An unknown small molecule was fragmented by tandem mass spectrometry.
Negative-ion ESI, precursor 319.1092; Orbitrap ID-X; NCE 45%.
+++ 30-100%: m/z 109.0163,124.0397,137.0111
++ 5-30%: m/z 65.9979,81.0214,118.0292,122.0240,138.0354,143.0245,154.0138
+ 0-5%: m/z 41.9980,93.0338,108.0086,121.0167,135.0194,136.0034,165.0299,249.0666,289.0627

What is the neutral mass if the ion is [M-H]-? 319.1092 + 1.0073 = 320.1165 Da.
Mass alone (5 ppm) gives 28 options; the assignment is C16H17FN2O4, error -2.4 ppm, RDBE 9.
Fragments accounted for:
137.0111 C6H3NO3-, loss of C10H13FNO
124.0397 C6H6NO2-, loss of C10H10FNO2
122.0240 C6H4NO2-, loss of C10H12FNO2
109.0163 C5H3NO2-, loss of C11H13FNO2
81.0214 C4H3NO-, loss of C12H13FNO3
Match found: C16H17FN2O4 / COc1ccc(C(C)NC(=O)c2c[nH]c(=O)cc2OC)cc1F
Chiral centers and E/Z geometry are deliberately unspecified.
